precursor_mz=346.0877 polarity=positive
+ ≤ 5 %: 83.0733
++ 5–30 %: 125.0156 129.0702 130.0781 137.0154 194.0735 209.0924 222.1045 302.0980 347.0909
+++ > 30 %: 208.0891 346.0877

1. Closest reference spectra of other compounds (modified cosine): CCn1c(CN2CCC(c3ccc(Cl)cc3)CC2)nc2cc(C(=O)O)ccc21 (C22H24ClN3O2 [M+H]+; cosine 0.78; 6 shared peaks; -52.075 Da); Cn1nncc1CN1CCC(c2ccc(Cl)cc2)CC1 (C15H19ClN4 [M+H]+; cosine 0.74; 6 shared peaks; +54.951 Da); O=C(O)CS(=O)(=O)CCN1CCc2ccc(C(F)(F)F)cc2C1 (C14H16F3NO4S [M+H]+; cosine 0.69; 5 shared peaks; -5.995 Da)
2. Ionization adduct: [M+H]+
3. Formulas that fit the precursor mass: C15H20ClNO4S (+0.8 ppm), C8H11F4N7O4 (-1.3 ppm), C11H21FNO6PS (-2.0 ppm), C9H21ClN5O3PS (+3.8 ppm); 91 CHNOPSFCl formulas within 10 ppm
4. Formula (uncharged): C15H20ClNO4S
5. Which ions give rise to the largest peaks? 222.1045 C13H17ClN+, 208.0891 C12H15ClN+, 137.0154 C8H6Cl+
6. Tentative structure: O=C(O)CS(=O)(=O)CCN1CCC(c2ccc(Cl)cc2)CC1
7. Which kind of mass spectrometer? Bruker timsTOF Pro 2
8. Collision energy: 20/40/60 eV combined
9. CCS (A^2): 182.9
